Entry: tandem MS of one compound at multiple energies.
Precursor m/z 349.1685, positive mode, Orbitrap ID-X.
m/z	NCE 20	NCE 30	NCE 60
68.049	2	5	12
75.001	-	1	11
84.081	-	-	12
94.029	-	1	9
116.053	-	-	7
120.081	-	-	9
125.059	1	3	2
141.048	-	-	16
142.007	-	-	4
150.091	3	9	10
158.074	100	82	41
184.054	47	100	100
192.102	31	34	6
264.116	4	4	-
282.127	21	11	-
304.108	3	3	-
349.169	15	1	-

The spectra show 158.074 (C6H12N3S+) as the strongest signal at low energy, with 184.054 (C7H10N3OS+) taking its place at high energy.
Name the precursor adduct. [M+H]+. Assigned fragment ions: 282.127 C13H20N3O2S+, 192.102 C11H14NO2+, 184.054 C7H10N3OS+, 158.074 C6H12N3S+, 150.091 C9H12NO+, 141.048 C6H9N2S+, 68.049 C4H6N+. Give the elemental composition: C17H24N4O2S. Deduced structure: CC(C)Cc1nnc(NC(=O)CC2(n3cccc3)CCOCC2)s1. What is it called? EiM08-38804.
